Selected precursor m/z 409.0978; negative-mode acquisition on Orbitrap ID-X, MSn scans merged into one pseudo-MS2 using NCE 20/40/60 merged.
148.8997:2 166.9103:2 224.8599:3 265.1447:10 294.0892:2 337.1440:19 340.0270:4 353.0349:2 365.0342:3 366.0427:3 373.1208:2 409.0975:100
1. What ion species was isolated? [M-H]-
2. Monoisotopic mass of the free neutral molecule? 410.1065
3. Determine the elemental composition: C22H20Cl2N4
4. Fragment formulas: 340.0270 C17H10Cl2N4-; 337.1440 C22H17N4-; 265.1447 C16H17N4-
5. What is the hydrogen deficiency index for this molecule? 14
6. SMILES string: Clc1cc(Nc2nc3ccccc3c3nc(C4CCCCC4)[nH]c23)ccc1Cl
